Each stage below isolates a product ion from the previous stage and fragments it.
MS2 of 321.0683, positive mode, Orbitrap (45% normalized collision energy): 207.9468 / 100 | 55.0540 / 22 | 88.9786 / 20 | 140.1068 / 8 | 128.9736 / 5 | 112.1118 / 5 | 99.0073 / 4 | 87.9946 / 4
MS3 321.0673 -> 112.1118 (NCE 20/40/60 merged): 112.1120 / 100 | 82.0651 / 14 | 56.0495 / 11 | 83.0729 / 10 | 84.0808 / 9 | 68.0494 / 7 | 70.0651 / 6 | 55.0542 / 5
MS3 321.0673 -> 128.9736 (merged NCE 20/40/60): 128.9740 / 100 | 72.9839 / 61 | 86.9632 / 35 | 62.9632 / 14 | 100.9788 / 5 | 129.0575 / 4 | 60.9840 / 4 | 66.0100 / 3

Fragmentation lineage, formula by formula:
C12H18ClN2O4S+ -(C5H4ClNO4S)-> C7H14N+
C12H18ClN2O4S+ -(C7H16N2O2S)-> C5H2ClO2+
1. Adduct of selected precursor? [M+H]+
2. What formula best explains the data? C12H17ClN2O4S
3. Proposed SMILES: CCC1CCCN(C(=O)c2cc(S(N)(=O)=O)oc2Cl)C1
